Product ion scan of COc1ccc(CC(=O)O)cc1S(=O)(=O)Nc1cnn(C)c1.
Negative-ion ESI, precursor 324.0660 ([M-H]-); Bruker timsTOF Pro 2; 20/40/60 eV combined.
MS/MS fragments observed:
strong [above 30% of base peak]: 265.052 105.034 [C7H5O-] | medium [5-30%]: 280.076 [C12H14N3O3S-] 249.058 168.996 [C7H5O3S-] | weak [below 5%]: 248.048 [C11H10N3O2S-] 160.017 [C4H6N3O2S-] 121.029 [C7H5O2-]
CCS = 175.2
